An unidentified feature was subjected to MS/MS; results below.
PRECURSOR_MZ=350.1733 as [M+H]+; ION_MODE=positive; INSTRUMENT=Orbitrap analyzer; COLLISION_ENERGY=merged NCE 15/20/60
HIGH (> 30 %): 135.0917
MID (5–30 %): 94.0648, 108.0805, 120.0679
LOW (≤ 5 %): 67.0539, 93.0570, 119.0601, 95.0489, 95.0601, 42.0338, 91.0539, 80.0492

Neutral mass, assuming [M+H]+: 350.1733 - 1.0073 = 349.1660 Da.
Accurate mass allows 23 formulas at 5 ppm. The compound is C17H24ClN5O (-2.6 ppm, 8 rings plus double bonds).
Fragment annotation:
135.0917 C8H11N2+, loss of C9H14ClN3O
120.0679 C7H8N2+, loss of C10H17ClN3O
119.0601 C7H7N2+, loss of C10H18ClN3O
108.0805 C7H10N+, loss of C10H15ClN4O
94.0648 C6H8N+, loss of C11H17ClN4O
93.0570 C6H7N+, loss of C11H18ClN4O
67.0539 C5H7+, loss of C12H18ClN5O
Pretty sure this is Cn1cc(CNC2CC(Cn3cc(Cl)cn3)CC2O)c(C2CC2)n1 - formula checks out as C17H24ClN5O.
